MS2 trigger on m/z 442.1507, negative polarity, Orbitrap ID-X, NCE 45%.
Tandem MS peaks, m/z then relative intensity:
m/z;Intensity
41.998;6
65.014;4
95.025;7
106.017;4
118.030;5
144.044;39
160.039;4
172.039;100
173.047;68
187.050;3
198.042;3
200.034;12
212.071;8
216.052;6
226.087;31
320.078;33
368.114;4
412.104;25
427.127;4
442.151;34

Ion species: [M-H]-
Neutral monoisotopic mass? 443.1594
Q: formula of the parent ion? C24H20N5O4-
Note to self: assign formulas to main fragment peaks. 320.078 C16H10N5O3-, 226.087 C14H12NO2-, 173.047 C8H5N4O-, 172.039 C8H4N4O-, 144.044 C7H4N4-
What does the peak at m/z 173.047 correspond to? C8H5N4O-
Neutral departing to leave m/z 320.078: C8H10O
Peaks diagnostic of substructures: 41.998 = cyanate
Which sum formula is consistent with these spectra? C24H21N5O4
Index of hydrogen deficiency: 17
What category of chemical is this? Benzenoids > Benzene and substituted derivatives > Diphenylmethanes
Does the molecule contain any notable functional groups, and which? amide; methoxy; benzene ring; pyrimidine
Annotated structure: COc1ccc(C(NC(=O)c2cnc(-c3cccnn3)[nH]c2=O)c2ccc(OC)cc2)cc1
